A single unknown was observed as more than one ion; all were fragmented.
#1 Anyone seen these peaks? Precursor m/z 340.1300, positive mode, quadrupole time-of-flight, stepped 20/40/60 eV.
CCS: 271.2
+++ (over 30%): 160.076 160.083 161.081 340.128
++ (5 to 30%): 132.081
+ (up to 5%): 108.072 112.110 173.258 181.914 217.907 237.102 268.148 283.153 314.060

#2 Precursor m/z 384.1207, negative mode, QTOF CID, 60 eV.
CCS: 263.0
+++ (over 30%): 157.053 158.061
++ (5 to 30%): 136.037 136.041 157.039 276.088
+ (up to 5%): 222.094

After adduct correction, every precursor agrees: 339.1227 from 340.1300 as [M+H]+; 339.1225 from 384.1207 as [M+HCOO]-.
formula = C18H17N3O4
fragments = from the [M+H]+ precursor, 237.102 C15H13N2O+, 160.076 C10H10NO+, 132.081 C9H10N+
name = 2-methyl-4-nitro-N-[1-(2-oxo-2,3-dihydro-1H-indol-5-yl)ethyl]benzamide
smiles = Cc1cc([N+](=O)[O-])ccc1C(=O)NC(C)c1ccc2c(c1)CC(=O)N2
